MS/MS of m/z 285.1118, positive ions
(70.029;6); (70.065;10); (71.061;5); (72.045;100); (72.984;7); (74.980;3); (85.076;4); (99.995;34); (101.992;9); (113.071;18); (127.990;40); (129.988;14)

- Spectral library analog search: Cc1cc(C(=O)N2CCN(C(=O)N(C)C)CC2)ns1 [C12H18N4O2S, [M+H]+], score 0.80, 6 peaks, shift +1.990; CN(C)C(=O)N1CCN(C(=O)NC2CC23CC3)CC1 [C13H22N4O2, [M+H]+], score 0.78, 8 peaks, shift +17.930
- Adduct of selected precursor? [M+H]+
- Proposed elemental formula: C12H17ClN4O2
- Annotate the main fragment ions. 127.990 C5H3ClNO+, 99.995 C4H3ClN+, 72.045 C3H6NO+
- Present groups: amide, urea, piperazine, aryl chloride
- Any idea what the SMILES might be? CN(C)C(=O)N1CCN(C(=O)c2cc(Cl)c[nH]2)CC1
- Instrument: Bruker timsTOF Pro 2
- CE: 60 eV
- CCS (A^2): 160.3
